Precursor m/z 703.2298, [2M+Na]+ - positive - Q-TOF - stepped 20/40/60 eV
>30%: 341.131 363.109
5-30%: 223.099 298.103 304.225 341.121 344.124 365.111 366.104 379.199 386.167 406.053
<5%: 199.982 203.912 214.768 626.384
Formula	C16H21ClN2O4
Smiles	COCC1(C(N)=O)CCCN1C(=O)COc1ccc(Cl)cc1C
